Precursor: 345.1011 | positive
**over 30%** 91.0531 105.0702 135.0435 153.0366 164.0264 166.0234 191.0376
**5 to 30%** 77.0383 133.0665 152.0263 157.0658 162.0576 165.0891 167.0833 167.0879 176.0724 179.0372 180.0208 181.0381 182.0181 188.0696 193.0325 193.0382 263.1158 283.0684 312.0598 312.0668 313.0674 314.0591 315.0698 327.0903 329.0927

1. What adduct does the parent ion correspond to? [M+H]+
2. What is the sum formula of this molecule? C18H17ClN2O3
3. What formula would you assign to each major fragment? 191.0376 C10H8ClN2+, 152.0263 C8H7ClN+, 91.0531 C7H7+
4. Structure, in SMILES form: COc1ccccc1-c1cnc(CNc2cc(CO)ccc2Cl)o1
5. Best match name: [4-chloro-3-({[5-(2-methoxyphenyl)-1,3-oxazol-2-yl]methyl}amino)phenyl]methanol
6. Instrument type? Bruker timsTOF Pro 2
7. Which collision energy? 40 eV
8. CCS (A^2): 181.6
